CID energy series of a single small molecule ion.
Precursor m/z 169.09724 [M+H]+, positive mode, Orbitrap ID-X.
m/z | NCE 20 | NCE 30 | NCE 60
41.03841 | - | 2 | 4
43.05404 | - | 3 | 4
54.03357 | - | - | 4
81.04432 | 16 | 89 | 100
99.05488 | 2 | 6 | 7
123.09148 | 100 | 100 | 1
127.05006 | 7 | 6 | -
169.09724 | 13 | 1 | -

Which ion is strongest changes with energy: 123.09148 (C7H11N2+) at the low end, 81.04432 (C4H5N2+) at the high end.
{"fragments": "123.09148 C7H11N2+, 81.04432 C4H5N2+", "formula": "C8H12N2O2", "smiles": "OC(=O)Cc1ccn(C(C)C)n1"}
